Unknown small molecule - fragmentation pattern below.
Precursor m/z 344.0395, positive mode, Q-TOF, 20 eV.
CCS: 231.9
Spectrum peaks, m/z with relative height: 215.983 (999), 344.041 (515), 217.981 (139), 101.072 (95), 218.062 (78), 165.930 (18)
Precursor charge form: [M+H]+
Based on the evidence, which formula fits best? C13H15BrFN3O2
Report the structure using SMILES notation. Cc1c(Br)ccc(NCC(=O)N2CCNC(=O)C2)c1F
